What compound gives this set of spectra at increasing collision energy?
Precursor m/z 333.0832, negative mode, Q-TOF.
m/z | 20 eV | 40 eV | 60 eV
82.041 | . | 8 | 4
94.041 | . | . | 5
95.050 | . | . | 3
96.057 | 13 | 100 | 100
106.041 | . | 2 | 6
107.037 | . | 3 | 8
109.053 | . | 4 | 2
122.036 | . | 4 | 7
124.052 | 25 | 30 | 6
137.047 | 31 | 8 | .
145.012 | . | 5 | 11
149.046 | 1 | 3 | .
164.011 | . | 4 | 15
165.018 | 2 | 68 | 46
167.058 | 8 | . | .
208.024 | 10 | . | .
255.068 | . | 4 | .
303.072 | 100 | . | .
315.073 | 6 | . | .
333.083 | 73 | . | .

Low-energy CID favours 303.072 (C14H12FN4OS-), whereas high-energy CID favours 96.057 (C4H6N3-).
{"adduct": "[M-H]-", "formula": "C15H15FN4O2S", "smiles": "c1(C(=O)NC(CO)c2n[nH]c(C)n2)sc2cccc(F)c2c1C"}
